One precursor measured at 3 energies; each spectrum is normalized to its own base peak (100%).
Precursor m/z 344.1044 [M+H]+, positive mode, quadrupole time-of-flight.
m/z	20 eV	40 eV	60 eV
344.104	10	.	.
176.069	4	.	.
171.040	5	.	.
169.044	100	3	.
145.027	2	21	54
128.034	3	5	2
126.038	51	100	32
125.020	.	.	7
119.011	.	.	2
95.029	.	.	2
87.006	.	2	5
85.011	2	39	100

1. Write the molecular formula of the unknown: C15H16F3N3OS
2. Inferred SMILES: Cc1nc(CNC(=O)N(C)Cc2cc(F)c(F)c(F)c2)c(C)s1
